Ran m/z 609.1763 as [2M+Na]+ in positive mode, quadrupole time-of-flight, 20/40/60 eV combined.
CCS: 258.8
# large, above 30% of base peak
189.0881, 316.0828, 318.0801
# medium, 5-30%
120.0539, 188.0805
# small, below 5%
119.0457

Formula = C14H16ClN3O2
Fragments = 120.0539 C4H7N3Na+
Smiles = Cn1ccc(NC(=O)C(C)(C)Oc2ccc(Cl)cc2)n1
